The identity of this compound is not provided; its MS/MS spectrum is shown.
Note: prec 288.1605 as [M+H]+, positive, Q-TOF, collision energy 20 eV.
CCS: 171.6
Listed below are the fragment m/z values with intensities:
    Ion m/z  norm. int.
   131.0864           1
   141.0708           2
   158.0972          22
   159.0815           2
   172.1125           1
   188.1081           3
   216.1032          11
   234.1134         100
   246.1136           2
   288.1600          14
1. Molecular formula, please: C17H21NO3
2. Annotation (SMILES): O=C(COCC1CC1)N1CCC2(C1)OCc1ccccc12
3. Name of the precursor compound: 2-(cyclopropylmethoxy)-1-{3H-spiro[2-benzofuran-1,3'-pyrrolidin]-1'-yl}ethan-1-one
